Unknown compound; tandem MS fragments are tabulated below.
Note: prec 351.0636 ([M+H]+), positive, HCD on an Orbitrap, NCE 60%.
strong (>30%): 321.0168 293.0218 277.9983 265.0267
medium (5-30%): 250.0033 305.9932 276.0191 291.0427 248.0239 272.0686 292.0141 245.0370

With [M+H]+ as the ion type, we get M = 351.0636 - 1.0073 = 350.0563.
Candidates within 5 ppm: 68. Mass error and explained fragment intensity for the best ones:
C10H14F4N2O5S +1.1 ppm, 97%
C17H15ClO6 +1.7 ppm, 100%
C16H15O7P +2.2 ppm, 100%
Same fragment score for C17H15ClO6 and C16H15O7P; reported formula C17H15ClO6 (error +1.7 ppm, RDBE 10).
Assign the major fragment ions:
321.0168 C15H10ClO6+, loss of C2H6
293.0218 C14H10ClO5+, loss of C3H6O
291.0427 C15H12ClO4+, loss of C2H4O2
277.9983 C13H7ClO5+, loss of C4H9O
276.0191 C14H9ClO4+, loss of C3H7O2
272.0686 C15H12O5+, loss of C2H4ClO
265.0267 C13H10ClO4+, loss of C4H6O2
250.0033 C12H7ClO4+, loss of C5H9O2
248.0239 C13H9ClO3+, loss of C4H7O3
Which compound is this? Dehydrogriseofulvin, C17H15ClO6, SMILES O(C)c1cc(OC)c2c(c1Cl)OC1(C2=O)C(C)=CC(=O)C=C1OC.
Stereoisomers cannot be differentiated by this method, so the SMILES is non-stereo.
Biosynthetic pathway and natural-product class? Polyketides > Aromatic polyketides > Griseofulvins
Known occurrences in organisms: Penicillium concentricum
